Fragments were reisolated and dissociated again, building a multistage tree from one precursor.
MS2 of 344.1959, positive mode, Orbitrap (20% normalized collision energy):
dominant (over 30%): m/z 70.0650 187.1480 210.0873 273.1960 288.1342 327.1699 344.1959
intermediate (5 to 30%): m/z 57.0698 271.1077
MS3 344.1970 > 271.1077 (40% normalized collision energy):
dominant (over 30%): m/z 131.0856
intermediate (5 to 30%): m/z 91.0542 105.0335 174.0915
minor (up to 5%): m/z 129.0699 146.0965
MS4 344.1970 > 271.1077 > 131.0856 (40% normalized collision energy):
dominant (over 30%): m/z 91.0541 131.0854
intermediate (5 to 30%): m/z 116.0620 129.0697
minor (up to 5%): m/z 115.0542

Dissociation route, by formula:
C19H26N3O3+ -(C4H11N)-> C15H15N2O3+ -(C5H4N2O3)-> C10H11+
1. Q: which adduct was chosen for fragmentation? [M+H]+
2. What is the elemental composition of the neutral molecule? C19H25N3O3
3. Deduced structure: CC(C)(C)c1ccc(C2CCCN2C(=O)CC2NC(=O)NC2=O)cc1
